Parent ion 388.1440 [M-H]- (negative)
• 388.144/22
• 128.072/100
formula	C20H24ClN3O3
smiles	Cc1ccc(-n2nc(C)c(CC(=O)N3CCCCC3C(=O)O)c2C)cc1Cl
instrument	Bruker timsTOF Pro 2
collision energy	stepped 20/40/60 eV
ccs	198.3
